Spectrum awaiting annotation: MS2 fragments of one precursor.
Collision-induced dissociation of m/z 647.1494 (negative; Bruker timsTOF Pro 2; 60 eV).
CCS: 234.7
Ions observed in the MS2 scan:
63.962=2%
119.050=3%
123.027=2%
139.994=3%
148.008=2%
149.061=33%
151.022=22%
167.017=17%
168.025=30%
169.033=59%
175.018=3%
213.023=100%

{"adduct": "[2M-H]-", "formula": "C14H16N2O5S", "smiles": "O=C(O)c1cc(S(=O)(=O)Nc2cnoc2CC)ccc1CC"}
